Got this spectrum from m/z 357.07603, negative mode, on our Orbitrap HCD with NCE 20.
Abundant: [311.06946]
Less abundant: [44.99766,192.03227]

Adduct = [M+HCOO]-
Formula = C16H13ClN4O
Precursor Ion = C17H14ClN4O3-
Fragments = 311.06946 C16H12ClN4O-
Neutral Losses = CH2O2 (formic acid from the adduct) to 311.06946
Groups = amide; benzene ring; pyridine; pyrazole; aryl chloride
Smiles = Cc1c(C(=O)Nc2ccccc2)cnn1-c1cccnc1Cl
